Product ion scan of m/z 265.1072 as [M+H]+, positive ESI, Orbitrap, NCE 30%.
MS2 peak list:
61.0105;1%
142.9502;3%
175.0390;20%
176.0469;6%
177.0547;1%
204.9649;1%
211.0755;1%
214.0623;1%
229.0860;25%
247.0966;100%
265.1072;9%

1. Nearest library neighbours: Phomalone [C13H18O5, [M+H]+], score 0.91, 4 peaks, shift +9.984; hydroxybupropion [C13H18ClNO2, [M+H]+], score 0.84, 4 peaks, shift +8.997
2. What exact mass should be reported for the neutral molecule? 264.0998
3. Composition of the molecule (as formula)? C14H16O5
4. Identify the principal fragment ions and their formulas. 247.0966 C14H15O4+; 229.0860 C14H13O3+; 175.0390 C10H7O3+
5. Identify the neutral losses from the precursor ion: H2O (water) to 247.0966; H4O2 (two waters) to 229.0860
6. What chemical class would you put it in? Phenylpropanoids and polyketides > Coumarins and derivatives
7. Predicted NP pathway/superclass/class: Shikimates and Phenylpropanoids / Coumarins / Simple coumarins
8. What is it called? (+)-Peusedanol
9. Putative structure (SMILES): CC(C)(O)C(O)Cc1cc2ccc(=O)oc2cc1O
10. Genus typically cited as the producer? Peucedanum
